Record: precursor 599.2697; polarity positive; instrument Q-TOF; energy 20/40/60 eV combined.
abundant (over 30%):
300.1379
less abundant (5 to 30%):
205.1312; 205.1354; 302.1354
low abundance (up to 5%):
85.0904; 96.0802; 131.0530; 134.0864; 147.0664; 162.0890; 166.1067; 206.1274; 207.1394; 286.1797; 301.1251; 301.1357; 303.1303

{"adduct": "[2M+H]+", "formula": "C13H21N3O3S", "smiles": "Cn1ccc(CN2CCCC(NS(C)(=O)=O)C2)cc1=O"}
